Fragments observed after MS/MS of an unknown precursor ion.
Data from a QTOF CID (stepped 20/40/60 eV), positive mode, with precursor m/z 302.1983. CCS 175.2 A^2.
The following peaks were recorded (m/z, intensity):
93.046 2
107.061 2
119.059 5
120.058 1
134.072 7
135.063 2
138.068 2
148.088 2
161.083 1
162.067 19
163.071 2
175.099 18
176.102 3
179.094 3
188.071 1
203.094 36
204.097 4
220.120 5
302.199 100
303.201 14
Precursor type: [M+H]+
Proposed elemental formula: C16H23N5O
Can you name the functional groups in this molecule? amide; imidazole; pyrazole
Enter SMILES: C=CCC(CC)NC(=O)c1c(C)nn(C)c1-n1ccnc1C
